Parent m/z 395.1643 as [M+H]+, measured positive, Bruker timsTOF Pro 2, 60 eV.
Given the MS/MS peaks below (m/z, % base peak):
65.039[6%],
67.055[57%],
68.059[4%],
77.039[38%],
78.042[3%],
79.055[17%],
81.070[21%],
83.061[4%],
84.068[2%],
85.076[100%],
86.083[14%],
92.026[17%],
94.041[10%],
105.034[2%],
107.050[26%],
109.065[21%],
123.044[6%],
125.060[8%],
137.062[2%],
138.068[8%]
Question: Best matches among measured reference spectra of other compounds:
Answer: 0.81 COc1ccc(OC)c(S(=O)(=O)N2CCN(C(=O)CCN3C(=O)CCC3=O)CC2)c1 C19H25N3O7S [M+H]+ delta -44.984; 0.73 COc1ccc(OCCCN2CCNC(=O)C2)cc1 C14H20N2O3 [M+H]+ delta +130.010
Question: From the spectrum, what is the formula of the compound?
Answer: C19H26N2O5S
Question: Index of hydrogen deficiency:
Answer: 8
Question: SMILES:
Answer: COc1ccc(OC)c(S(=O)(=O)N2CCN(C(=O)CC3C=CCC3)CC2)c1
